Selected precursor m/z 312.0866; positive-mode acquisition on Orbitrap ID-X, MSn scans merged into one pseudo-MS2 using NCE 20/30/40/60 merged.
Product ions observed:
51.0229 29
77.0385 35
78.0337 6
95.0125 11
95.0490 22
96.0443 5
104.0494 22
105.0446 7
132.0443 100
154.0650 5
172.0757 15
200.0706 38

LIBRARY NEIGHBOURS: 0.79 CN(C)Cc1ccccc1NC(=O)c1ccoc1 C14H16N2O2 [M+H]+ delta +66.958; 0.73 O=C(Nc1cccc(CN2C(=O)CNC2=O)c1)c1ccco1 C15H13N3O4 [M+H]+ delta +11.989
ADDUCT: [M+H]+
CANDIDATE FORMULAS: C17H13NO5 (-0.2 ppm), C10H10F5N5O (-3.9 ppm), C18H9N5O (-4.5 ppm), C10H10FN7O4 (+4.8 ppm); 29 CHNOPSFCl formulas within 5 ppm
FORMULA: C17H13NO5
PRECURSOR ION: C17H14NO5+
FRAGMENTS: 200.0706 C12H10NO2+, 132.0443 C8H6NO+, 77.0385 C6H5+
DIAGNOSTIC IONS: 77.0385 = phenyl
RDBE: 12
SMILES: O(Cc1ccccc1NC(=O)c1ccco1)C(=O)c1ccco1
